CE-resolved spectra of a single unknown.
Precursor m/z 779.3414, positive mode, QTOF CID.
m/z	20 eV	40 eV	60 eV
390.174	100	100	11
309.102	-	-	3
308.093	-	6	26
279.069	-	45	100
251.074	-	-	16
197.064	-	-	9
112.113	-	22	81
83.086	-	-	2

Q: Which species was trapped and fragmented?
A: [2M+H]+
Q: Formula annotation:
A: C19H21F2N5O2
Q: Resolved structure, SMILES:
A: O=C(Nc1nc(-c2c(F)cccc2F)n[nH]1)C1CC(=O)N(C2CCCCC2)C1
